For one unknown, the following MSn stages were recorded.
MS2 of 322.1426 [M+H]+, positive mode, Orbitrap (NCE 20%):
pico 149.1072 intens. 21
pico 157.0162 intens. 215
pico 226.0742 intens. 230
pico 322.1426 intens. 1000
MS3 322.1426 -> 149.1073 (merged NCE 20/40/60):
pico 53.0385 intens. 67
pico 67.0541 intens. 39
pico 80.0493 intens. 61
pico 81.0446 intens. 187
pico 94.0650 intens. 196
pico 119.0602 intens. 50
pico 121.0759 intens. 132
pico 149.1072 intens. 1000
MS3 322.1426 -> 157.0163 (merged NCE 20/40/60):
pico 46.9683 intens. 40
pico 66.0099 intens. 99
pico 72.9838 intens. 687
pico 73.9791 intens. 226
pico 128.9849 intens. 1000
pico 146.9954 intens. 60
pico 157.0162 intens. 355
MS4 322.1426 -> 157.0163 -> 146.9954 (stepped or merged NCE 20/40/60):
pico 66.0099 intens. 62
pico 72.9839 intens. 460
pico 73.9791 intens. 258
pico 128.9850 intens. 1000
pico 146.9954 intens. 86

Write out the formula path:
C15H21ClN5O+ -(C6H8ClN3O)-> C9H13N2+
C15H21ClN5O+ -(C9H15N3)-> C6H6ClN2O+
FORMULA: C15H20ClN5O
SMILES: CCn1nccc1C1CCCN1C(=O)c1c(Cl)cnn1CC
NAME: 5-[1-(4-CHLORO-1-ETHYL-1H-PYRAZOLE-5-CARBONYL)PYRROLIDIN-2-YL]-1-ETHYL-1H-PYRAZOLE
